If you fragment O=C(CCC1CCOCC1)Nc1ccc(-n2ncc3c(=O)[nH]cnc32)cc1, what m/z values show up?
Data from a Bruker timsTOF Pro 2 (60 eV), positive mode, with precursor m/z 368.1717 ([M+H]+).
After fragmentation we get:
| m/z | int |
| ---: | ---: |
| 67.055 | 15 |
| 79.054 | 20 |
| 95.086 | 23 |
| 119.036 | 15 |
| 146.072 | 44 |
| 156.057 | 54 |
| 171.067 | 57 |
| 173.083 | 100 |
| 184.052 | 26 |
| 199.063 | 27 |
| 201.077 | 22 |
| 226.073 | 95 |
CCS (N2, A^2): 195.9
